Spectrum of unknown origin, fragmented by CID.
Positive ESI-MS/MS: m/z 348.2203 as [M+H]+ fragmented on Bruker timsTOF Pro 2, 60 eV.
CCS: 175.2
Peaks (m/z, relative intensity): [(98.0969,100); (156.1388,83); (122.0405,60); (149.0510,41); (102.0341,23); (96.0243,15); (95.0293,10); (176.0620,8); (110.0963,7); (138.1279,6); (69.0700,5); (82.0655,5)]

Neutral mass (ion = [M+H]+): 348.2203 - 1.0073 = 347.2130 Da.
The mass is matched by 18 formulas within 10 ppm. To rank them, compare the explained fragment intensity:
C18H26FN5O +2.5 ppm, 100%
C13H29N7O2S +7.7 ppm, 91%
C17H33NO4S 0.0 ppm, 89%
C15H27F2N5O2 -0.7 ppm, 64%
C16H31FN3O2P -2.2 ppm, 64%
The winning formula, C18H26FN5O, shows a +2.5 ppm deviation and RDBE 8.
Peak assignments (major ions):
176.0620 C9H7FN3+, loss of C9H20N2O
156.1388 C9H18NO+, loss of C9H9FN4
138.1279 C9H16N+, loss of C9H11FN4O
122.0405 C7H5FN+, loss of C11H22N4O
110.0963 C7H12N+, loss of C11H15FN4O
102.0341 C7H4N+, loss of C11H23FN4O
98.0969 C6H12N+, loss of C12H15FN4O
95.0293 C6H4F+, loss of C12H23N5O
69.0700 C5H9+, loss of C13H18FN5O
Possible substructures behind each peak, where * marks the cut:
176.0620 *Cc1ccc(-n2cncn2)c(F)c1
156.1388 *CC1CCN(CC(C)O)CC1
138.1279 *CC1CCN(CC(*)C)CC1
122.0405 *NCc1ccc(*)c(F)c1
Structure: CC(O)CN1CCC(CNCc2ccc(-n3cncn3)c(F)c2)CC1 (C18H26FN5O).
